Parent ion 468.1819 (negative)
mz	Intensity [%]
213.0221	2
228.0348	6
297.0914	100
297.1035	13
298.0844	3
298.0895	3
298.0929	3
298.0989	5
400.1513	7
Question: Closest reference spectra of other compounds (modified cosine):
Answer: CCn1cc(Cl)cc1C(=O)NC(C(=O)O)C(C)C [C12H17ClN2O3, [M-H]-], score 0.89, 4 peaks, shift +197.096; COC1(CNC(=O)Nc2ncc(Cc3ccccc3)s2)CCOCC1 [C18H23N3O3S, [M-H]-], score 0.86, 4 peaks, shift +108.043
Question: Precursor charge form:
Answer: [M+HCOO]-
Question: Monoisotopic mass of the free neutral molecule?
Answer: 423.1828
Question: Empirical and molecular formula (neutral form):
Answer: C20H29N3O5S
Question: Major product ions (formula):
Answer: 297.0914 C13H17N2O4S-, 228.0348 C9H10NO4S-
Question: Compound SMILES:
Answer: COC(=O)c1ccc(C)c(S(=O)(=O)N2CCN(C(=O)NC3CCCCC3)CC2)c1
Question: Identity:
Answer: methyl 3-{[4-(cyclohexylcarbamoyl)piperazin-1-yl]sulfonyl}-4-methylbenzoate
Question: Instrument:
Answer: Bruker timsTOF Pro 2
Question: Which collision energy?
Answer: 40 eV
Question: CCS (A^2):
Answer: 209.0
